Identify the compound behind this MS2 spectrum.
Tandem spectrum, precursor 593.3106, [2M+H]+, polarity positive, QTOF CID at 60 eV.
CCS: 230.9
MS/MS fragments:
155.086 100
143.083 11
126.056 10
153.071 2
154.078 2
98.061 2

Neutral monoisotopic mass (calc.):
296.1525
What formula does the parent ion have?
C36H41N4O4+
Dominant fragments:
155.086 C12H11+, 143.083 C6H11N2O2+, 126.056 C6H8NO2+
Composition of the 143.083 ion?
C6H11N2O2+
Assigned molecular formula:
C18H20N2O2
How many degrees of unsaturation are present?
10
Which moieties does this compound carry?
amide; lactam; benzene ring
SMILES:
CC(NC(=O)C1CCNC(=O)C1)c1cccc2ccccc12
